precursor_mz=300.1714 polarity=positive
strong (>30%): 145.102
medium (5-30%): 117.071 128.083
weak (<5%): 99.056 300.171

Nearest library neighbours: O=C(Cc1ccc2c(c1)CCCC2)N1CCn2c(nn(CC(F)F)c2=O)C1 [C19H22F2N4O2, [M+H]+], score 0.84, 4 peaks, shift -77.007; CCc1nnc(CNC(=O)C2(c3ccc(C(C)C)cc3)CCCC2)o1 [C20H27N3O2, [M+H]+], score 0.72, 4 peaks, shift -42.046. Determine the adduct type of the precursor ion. [M+H]+. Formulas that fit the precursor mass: C10H21N9S (+0.2 ppm), C17H21N3O2 (+2.5 ppm), C15H26NO3P (-3.0 ppm); 22 CHNOPSFCl formulas within 10 ppm. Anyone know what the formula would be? C17H21N3O2. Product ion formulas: 145.102 C11H13+; 128.083 C5H10N3O+; 117.071 C9H9+. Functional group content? amide; benzene ring. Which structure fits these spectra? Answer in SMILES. CCc1nnc(CNC(=O)C2(c3ccccc3C)CCC2)o1. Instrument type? Bruker timsTOF Pro 2. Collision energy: 20 eV. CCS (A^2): 172.9.
